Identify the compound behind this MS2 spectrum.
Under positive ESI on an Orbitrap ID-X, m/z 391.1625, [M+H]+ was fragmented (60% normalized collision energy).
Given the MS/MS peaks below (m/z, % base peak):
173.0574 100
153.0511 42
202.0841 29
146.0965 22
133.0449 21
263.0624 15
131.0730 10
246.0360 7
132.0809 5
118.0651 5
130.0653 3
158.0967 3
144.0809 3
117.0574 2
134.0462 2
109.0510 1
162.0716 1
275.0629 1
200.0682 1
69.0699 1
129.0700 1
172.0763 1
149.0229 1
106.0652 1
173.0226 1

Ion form [M+H]+; neutral M computed as 391.1625 - 1.0073 = 390.1552.
We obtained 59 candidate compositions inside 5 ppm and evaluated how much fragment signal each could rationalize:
C15H23FN4O7 +0.4 ppm, 99%
C21H21F3N2O2 -0.7 ppm, 98%
C16H22ClF3N6 +1.5 ppm, 99%
C14H21F3N8S -2.5 ppm, 100%
Both C21H21F3N2O2 and C14H21F3N8S account for the product ions equally. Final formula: C21H21F3N2O2 (-0.7 ppm, RDBE 11).
Fragment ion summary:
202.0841 C10H11F3N+, loss of C11H11NO2
173.0574 C9H8F3+, loss of C12H14N2O2
153.0511 C9H7F2+, loss of C12H15FN2O2
146.0965 C10H12N+, loss of C11H10F3NO2
133.0449 C9H6F+, loss of C12H16F2N2O2
Bond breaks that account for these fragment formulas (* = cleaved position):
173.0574 *CCc1ccc(C(F)(F)F)cc1
What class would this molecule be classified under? Benzoxazines
Formula C21H21F3N2O2 - structure O=C1Nc2ccccc2C2(CCN(CCc3ccc(C(F)(F)F)cc3)CC2)O1.
